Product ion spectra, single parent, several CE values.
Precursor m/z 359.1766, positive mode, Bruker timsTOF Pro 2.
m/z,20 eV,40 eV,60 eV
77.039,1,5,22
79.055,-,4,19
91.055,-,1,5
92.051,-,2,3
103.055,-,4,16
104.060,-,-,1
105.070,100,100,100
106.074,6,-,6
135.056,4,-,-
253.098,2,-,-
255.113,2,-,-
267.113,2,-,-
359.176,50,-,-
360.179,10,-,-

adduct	[M+H]+
formula	C23H22N2O2
name	N-[(2-methylphenyl)methyl]-N-[(pyridin-2-yl)methyl]-2,3-dihydro-1-benzofuran-2-carboxamide
smiles	Cc1ccccc1CN(Cc1ccccn1)C(=O)C1Cc2ccccc2O1
